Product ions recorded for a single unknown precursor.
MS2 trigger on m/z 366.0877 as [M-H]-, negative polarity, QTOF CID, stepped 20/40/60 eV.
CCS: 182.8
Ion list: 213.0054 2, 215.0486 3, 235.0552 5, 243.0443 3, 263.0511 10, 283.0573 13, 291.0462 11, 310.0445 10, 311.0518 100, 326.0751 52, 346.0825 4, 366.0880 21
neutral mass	367.0944
formula	C17H13F4N3O2
groups	amide; methoxy; benzene ring; pyridine; imidazole; trifluoromethyl; aryl fluoride
smiles	COc1ccc(C(NC(=O)c2ccc3nccn3c2)C(F)(F)F)cc1F
